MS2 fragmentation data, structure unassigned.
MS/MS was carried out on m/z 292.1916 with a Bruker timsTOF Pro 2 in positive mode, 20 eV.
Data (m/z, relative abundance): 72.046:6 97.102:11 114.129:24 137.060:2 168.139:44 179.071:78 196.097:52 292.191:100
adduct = [M+H]+
neutral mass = 291.1834
precursor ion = C17H26NO3+
fragments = 196.097 C10H14NO3+; 179.071 C10H11O3+; 168.139 C10H18NO+; 114.129 C7H16N+; 97.102 C7H13+; 72.046 C3H6NO+
formula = C17H25NO3
rdbe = 6
groups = amide; methoxy; benzene ring
smiles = COc1ccccc1OCCC(=O)NC1CCCCC1C
